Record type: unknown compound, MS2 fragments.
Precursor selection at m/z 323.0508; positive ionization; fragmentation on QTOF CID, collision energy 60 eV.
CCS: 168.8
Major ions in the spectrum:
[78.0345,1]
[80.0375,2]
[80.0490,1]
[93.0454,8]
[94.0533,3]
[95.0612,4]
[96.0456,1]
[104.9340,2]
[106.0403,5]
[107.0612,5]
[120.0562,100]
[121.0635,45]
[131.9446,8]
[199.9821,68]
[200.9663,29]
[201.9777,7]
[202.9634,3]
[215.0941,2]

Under [M+H]+, neutral M equals 323.0508 - 1.0073 = 322.0435 Da.
The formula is C13H15BrN4O (+1.9 ppm, RDBE 8).
Identify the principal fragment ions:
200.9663 C6H6BrN2O+, loss of C7H10N2
199.9821 C6H7BrN3+, loss of C7H9NO
107.0612 C6H7N2+, loss of C7H9BrN2O
95.0612 C5H7N2+, loss of C8H9BrN2O
93.0454 C5H5N2+, loss of C8H11BrN2O
Proposed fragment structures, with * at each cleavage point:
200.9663 *C(=O)c1nn(C)c(C)c1Br
107.0612 *CN(*)c1cccnc1
95.0612 *c1nn(C)c(C)c1*
Our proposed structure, c1cncc(N(CC)C(=O)c2nn(C)c(C)c2Br)c1, matches the formula C13H15BrN4O.
